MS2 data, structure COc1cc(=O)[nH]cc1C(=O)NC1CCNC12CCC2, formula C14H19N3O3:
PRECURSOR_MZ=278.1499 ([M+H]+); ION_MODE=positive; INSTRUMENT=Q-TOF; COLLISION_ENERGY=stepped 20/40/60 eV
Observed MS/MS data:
big peaks (30-100%)	152.0353 278.1503
mid-size peaks (5-30%)	92.9977 98.0974 110.0975 127.1239 261.1242
small peaks (0-5%)	169.0618
CCS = 167.1
